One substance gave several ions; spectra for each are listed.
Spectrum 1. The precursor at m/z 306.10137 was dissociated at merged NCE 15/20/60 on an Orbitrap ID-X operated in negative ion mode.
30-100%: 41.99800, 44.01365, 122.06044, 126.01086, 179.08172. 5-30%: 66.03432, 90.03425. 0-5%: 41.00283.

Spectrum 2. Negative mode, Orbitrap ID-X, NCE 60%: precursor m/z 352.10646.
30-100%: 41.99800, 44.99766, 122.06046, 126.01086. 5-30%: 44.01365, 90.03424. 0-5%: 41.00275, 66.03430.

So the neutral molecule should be 307.1086 from 306.10137 as [M-H]-, 307.1083 from 352.10646 as [M+HCOO]-.
- What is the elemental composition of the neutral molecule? C15H18ClN3O2
- Propose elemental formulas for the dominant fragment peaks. from the [M-H]- precursor, 179.08172 C9H11N2O2-, 122.06044 C7H8NO-, 90.03425 C6H4N-, 44.01365 CH2NO-, 41.99800 CNO-
- Report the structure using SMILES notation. c1cccc(Cl)c1NC(=O)NCCC(O)c1cccn1C
